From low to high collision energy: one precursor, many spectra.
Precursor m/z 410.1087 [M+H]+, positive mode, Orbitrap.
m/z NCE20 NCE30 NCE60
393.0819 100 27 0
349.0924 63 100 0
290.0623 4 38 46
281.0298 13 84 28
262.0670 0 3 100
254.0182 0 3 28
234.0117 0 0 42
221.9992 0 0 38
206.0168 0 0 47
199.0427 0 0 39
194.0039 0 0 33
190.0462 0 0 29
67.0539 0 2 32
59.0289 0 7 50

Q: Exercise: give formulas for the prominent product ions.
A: 393.0819 C19H16ClF2N2O3+, 349.0924 C18H16ClF2N2O+, 290.0623 C15H10F2NO3+, 281.0298 C13H8ClF2N2O+, 254.0182 C12H7ClF2NO+, 234.0117 C12H6ClFNO+, 67.0539 C5H7+, 59.0289 C3H4F+
Q: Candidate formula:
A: C19H18ClF2N3O3
Q: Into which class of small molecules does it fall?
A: Organoheterocyclic compounds > Quinolines and derivatives > Quinoline carboxylic acids
Q: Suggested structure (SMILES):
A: NC1CN(c2c(F)cc3c(=O)c(C(=O)O)cn(C4CC4F)c3c2Cl)CC12CC2
Q: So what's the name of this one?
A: Sitafloxacin
